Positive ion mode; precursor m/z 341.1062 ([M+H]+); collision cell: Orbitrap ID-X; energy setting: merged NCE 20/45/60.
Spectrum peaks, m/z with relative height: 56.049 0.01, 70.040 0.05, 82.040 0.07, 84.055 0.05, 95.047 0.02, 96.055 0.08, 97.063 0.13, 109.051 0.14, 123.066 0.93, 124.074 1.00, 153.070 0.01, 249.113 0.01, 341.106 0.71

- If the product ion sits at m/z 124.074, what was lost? C12H9O2S
- What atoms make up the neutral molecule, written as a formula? C17H16N4O2S
- Functional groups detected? sulfonamide; benzene ring
- Canonical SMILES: c1nc2n(n1)CCCN2S(=O)(=O)c1cccc(-c2ccccc2)c1
